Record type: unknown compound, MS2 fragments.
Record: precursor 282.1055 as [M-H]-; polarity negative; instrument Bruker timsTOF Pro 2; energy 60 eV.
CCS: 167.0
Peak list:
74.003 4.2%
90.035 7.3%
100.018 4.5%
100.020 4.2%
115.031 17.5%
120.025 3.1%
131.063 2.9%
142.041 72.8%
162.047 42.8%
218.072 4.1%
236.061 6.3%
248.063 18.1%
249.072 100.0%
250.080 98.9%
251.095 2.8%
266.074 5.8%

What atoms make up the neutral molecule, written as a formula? C16H14FN3O. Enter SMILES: COCc1cccc(Nc2ncnc3c(F)cccc23)c1.
